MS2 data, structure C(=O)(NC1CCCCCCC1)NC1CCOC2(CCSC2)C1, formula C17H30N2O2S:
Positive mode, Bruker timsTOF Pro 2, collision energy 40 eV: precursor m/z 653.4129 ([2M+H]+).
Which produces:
30-100% | 171.1495 [C9H19N2O+] / 174.0973 / 327.2090 [C17H31N2O2S+]
5-30% | 74.0609 [C3H8NO+] / 127.0584 [C7H11S+] / 128.1426 [C8H18N+] / 157.0697 [C8H13OS+] / 171.1392
Collision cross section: 268.6
